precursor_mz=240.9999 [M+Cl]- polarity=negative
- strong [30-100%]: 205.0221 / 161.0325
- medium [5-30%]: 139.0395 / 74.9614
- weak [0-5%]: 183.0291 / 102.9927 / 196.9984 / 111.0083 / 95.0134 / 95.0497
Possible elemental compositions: C7H5F3N2O2 (+0.9 ppm), C8H9F2O2P (-1.6 ppm), C5H10N4OS2 (+4.3 ppm), C10H7FN2S (-4.4 ppm); 6 CHNOPSFCl formulas within 5 ppm
Deduce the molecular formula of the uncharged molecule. C7H5F3N2O2
Report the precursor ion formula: C7H5ClF3N2O2-
In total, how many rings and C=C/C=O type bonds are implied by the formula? 5
Predicted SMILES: c1cc(C(F)(F)F)nc(C(=O)O)c1N
Instrument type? Orbitrap ID-X
CE: 20% (normalized)
